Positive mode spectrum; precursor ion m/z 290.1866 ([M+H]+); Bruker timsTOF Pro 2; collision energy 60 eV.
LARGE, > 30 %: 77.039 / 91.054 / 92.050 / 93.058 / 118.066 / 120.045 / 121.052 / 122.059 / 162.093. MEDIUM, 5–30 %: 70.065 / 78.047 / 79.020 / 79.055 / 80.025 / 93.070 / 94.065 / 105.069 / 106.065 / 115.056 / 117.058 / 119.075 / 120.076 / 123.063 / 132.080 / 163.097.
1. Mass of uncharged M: 289.1790
2. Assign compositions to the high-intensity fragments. 162.093 C10H12NO+; 121.052 C7H7NO+; 120.045 C7H6NO+
3. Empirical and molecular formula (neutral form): C16H23N3O2
4. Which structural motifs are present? amide; pyrrolidine
5. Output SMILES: c1(C(=O)N2CCC(CC(N)=O)C2)cc(C)n(C2CC2)c1C
